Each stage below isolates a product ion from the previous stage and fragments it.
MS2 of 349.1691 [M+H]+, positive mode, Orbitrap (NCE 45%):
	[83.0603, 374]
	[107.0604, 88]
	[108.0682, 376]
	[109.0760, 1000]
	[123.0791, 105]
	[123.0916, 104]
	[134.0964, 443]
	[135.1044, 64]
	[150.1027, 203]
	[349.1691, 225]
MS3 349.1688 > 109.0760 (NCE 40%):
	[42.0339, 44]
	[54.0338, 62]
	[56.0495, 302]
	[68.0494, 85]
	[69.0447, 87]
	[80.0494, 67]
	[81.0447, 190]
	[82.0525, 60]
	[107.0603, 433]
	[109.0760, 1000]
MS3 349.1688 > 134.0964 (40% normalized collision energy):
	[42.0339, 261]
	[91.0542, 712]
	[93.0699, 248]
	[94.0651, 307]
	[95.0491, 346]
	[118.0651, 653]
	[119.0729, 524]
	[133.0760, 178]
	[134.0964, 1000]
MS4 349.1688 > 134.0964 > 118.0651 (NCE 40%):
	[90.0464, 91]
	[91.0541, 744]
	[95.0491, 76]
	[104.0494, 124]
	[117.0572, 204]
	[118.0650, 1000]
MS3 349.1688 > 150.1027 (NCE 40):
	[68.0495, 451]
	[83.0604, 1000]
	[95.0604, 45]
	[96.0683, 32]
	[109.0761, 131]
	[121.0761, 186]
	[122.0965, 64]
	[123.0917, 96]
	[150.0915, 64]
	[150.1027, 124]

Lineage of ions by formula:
C17H25N4O2S+ -(C11H16N2O2S)-> C6H9N2+
C17H25N4O2S+ -(C8H13N3O2S)-> C9H12N+ -(CH4)-> C8H8N+
C17H25N4O2S+ -(C9H13NO2S)-> C8H12N3+
Question: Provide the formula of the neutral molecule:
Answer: C17H24N4O2S
Question: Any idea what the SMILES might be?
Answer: Cc1ccc(S(=O)(=O)N2CCC(c3nccn3C)C2)cc1N(C)C
